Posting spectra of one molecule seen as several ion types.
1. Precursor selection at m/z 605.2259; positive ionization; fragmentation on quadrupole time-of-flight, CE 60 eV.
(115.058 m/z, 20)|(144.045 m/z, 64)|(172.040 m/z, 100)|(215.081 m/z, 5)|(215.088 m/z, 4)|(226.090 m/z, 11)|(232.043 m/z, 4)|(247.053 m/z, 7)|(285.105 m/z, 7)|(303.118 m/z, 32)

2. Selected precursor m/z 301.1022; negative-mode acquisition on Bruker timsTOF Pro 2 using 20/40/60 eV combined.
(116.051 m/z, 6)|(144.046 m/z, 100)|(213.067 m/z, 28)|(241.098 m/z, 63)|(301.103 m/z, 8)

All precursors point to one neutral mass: 302.1093 from 605.2259 as [2M+H]+; 302.1095 from 301.1022 as [M-H]-.
Neutral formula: C16H18N2O2S
Annotate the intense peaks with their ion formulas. from the [2M+H]+ precursor, 285.105 C16H17N2OS+, 247.053 C12H11N2O2S+, 172.040 C10H6NO2+, 144.045 C9H6NO+, 115.058 C6H11S+
What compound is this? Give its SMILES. CC1(C)CN(C(=O)c2cc3ccccc3c(=O)[nH]2)CCS1
So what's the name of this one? 3-(2,2-dimethylthiomorpholine-4-carbonyl)-1,2-dihydroisoquinolin-1-one
